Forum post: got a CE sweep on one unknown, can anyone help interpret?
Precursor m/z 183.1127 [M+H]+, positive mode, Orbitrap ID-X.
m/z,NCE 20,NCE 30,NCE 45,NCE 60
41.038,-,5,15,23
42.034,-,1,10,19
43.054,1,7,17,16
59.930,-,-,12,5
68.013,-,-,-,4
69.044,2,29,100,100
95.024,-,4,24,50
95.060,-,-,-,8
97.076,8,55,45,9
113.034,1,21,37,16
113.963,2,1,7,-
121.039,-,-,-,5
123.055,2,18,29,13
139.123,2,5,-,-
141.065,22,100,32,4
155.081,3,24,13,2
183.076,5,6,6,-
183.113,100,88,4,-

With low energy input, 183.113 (C9H15N2O2+) is the prominent product ion; with high energy input, 69.044 (C3H5N2+) is.
Q: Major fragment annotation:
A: 155.081 C7H11N2O2+, 141.065 C6H9N2O2+, 123.055 C6H7N2O+, 113.034 C4H5N2O2+, 97.076 C5H9N2+, 95.024 C4H3N2O+, 69.044 C3H5N2+, 43.054 C3H7+
Q: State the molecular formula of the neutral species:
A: C9H14N2O2
Q: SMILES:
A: CCn1cc(C(=O)O)c(C(C)C)n1
